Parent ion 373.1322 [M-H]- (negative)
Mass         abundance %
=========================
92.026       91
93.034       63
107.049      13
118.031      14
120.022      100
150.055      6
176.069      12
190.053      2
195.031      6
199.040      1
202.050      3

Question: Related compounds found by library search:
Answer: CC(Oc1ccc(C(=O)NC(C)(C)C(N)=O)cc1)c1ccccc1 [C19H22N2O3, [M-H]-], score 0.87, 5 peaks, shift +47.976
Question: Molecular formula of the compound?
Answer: C20H23ClN2O3
Question: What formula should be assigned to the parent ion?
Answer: C20H22ClN2O3-
Question: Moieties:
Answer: amide; methoxy; benzene ring; aryl chloride
Question: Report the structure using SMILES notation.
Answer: c1cc(C(=O)NC(C(=O)NCc2ccccc2Cl)C(C)C)ccc1OC
Question: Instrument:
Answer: Bruker timsTOF Pro 2
Question: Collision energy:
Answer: 60 eV
Question: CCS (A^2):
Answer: 194.0
